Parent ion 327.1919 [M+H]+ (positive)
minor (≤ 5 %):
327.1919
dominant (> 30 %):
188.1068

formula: C17H22N6O
groups: lactam, benzene ring
smiles: C1(N(C)c2nnnn2Cc2ccc(CN3CCCC3=O)cc2)CC1
instrument: Orbitrap ID-X
collision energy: NCE 20%
